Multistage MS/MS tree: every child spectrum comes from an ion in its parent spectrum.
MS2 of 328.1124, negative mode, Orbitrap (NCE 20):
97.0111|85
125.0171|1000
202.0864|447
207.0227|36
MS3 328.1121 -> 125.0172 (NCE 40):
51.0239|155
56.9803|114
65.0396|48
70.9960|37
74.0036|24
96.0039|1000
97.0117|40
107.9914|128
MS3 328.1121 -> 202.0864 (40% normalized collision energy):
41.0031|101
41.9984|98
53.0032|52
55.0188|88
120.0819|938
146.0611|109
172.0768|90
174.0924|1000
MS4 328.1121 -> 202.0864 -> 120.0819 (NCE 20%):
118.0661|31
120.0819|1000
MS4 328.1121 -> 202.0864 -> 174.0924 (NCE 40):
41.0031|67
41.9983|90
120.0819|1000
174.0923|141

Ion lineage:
C17H18N3O2S- -(C12H13NO2)-> C5H5N2S-
C17H18N3O2S- -(C5H6N2S)-> C12H12NO2- -(C4H2O2)-> C8H10N-
C17H18N3O2S- -(C5H6N2S)-> C12H12NO2- -(CO)-> C11H12NO-
Q: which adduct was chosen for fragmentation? [M-H]-. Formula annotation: C17H19N3O2S. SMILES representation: Cc1ccc(NC(=O)CCC(=O)NN=Cc2cccs2)cc1C.
